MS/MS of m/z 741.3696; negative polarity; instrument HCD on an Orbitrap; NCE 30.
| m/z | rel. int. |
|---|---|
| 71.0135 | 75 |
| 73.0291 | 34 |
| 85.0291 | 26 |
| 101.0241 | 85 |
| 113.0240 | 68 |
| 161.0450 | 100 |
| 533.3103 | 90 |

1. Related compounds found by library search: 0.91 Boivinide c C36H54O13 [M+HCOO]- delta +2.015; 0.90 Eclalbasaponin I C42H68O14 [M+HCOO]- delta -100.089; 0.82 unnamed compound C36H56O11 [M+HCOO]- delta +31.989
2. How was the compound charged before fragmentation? [M+HCOO]-
3. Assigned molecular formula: C36H56O13
4. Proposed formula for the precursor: C37H57O15-
5. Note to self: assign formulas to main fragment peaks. 533.3103 C30H45O8-; 161.0450 C6H9O5-; 113.0240 C5H5O3-; 101.0241 C4H5O3-; 85.0291 C4H5O2-; 73.0291 C3H5O2-; 71.0135 C3H3O2-
6. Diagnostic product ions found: 113.0240 = hexuronic-acid or hexose ring fragment
7. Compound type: Lipids and lipid-like molecules > Steroids and steroid derivatives > Steroid lactones
8. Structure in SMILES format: COC1CC(OC2CCC3(C)C4CCC5(C)C(C6=CC(=O)OC6)CCC5(O)C4CCC3(O)C2)OC(C)C1OC1OC(CO)C(O)C(O)C1O
9. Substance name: Periplocin
